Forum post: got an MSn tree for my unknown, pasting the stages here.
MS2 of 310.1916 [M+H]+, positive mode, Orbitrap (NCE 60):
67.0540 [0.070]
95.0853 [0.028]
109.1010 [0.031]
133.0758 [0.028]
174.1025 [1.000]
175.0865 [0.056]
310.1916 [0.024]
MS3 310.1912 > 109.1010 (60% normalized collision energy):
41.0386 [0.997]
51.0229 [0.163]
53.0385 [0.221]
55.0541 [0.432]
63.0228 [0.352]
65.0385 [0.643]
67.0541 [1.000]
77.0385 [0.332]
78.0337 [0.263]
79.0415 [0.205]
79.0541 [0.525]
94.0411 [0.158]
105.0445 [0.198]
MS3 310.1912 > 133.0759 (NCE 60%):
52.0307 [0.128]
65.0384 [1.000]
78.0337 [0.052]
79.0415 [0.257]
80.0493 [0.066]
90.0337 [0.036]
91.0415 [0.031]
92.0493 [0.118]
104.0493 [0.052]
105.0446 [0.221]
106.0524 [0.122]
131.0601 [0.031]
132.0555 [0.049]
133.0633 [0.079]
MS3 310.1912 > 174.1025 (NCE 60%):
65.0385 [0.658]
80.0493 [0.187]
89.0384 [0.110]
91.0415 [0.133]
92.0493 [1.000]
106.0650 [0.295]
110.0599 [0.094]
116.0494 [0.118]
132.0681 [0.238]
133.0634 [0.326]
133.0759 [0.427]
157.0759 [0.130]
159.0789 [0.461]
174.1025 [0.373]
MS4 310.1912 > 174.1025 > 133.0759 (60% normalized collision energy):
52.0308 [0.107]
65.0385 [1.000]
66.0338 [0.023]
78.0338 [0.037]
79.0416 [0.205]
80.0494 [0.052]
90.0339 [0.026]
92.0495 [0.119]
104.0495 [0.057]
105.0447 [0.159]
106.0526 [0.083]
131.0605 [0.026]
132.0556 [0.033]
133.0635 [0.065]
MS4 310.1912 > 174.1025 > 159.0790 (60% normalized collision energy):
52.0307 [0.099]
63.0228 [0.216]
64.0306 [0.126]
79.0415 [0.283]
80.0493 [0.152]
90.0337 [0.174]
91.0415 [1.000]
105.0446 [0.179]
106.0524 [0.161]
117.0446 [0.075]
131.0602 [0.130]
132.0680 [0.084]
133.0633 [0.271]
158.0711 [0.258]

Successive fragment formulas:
C19H24N3O+ -(C11H11N3O)-> C8H13+
C19H24N3O+ -(C9H12O)-> C10H12N3+ -(C2H3N)-> C8H9N2+
C19H24N3O+ -(C9H12O)-> C10H12N3+ -(CH3)-> C9H9N3+
Formula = C19H23N3O
Smiles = N(C(=O)CC1CC2CCC1C2)c1ccc2nc(C)c(C)nc2c1
